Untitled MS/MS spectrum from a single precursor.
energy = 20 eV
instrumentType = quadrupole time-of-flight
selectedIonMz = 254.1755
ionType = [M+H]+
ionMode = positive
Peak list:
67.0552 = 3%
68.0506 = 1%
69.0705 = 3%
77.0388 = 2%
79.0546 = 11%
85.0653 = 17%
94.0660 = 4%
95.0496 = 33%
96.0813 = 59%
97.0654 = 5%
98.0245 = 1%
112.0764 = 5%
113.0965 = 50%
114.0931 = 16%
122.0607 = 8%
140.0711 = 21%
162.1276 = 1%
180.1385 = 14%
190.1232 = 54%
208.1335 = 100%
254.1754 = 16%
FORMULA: C14H23NO3
SMILES: CCOC1(C(=O)N2CC(O)C3(CC3)C2)CCCC1
